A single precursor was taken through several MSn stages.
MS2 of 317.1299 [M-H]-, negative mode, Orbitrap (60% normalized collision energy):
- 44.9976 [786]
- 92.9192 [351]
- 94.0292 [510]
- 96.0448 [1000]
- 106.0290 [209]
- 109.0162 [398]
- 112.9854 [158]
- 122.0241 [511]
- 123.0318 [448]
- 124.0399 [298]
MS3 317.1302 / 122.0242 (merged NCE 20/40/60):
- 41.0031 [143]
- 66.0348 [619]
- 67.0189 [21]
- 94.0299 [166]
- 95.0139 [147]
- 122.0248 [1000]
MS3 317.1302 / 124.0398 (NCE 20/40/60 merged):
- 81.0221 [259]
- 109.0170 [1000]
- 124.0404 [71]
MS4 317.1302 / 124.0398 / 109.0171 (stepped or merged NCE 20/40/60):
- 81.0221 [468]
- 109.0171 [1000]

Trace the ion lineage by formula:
C17H18FN2O3-, minus C11H14FNO gives C6H4NO2-
C17H18FN2O3-, minus C11H12FNO gives C6H6NO2-, minus CH3 gives C5H3NO2-
So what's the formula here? C17H19FN2O3
Inferred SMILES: CCOc1cn(C)c(C(=O)NCCc2ccc(F)cc2)cc1=O
